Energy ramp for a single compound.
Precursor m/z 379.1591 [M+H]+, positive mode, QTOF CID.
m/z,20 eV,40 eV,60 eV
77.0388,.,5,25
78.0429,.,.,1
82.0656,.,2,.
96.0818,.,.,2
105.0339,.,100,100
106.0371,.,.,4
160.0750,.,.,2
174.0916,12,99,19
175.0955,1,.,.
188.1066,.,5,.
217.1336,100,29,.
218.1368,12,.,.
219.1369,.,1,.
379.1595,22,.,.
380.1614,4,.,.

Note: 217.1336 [C13H17N2O+] is the top peak at low CE, replaced by 105.0339 [C7H5O+] once the energy is high.
{"fragments": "217.1336 C13H17N2O+, 174.0916 C11H12NO+, 105.0339 C7H5O+, 77.0388 C6H5+", "formula": "C21H22N4OS", "smiles": "C1CC(NC(=O)c2ccccc2)CCN1Cc1nnc(-c2ccccc2)s1", "name": "N-{1-[(5-phenyl-1,3,4-thiadiazol-2-yl)methyl]piperidin-4-yl}benzamide"}
